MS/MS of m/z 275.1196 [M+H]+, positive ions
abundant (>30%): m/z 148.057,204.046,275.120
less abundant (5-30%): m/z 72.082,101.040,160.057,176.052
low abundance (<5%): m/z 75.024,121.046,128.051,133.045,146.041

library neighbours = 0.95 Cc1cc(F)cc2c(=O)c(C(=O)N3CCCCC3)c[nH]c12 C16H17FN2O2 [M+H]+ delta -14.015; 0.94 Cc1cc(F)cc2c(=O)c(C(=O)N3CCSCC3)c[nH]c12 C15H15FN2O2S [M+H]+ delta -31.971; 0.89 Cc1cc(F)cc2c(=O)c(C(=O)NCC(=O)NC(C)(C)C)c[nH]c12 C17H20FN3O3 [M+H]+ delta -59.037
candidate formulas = C15H15FN2O2 (+2.1 ppm), C12H16F2N2O3 (-2.1 ppm), C14H20ClFO2 (-4.6 ppm), C8H20F2N4S2 (+9.4 ppm); 24 CHNOPSFCl formulas within 10 ppm
formula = C15H15FN2O2
fragments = 204.046 C11H7FNO2+; 176.052 C10H7FNO+; 160.057 C10H7FN+; 148.057 C9H7FN+; 72.082 C4H10N+
smiles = Cc1cc(F)cc2c(=O)c(C(=O)N3CCCC3)c[nH]c12
instrument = Bruker timsTOF Pro 2
collision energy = stepped 20/40/60 eV
ccs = 159.1
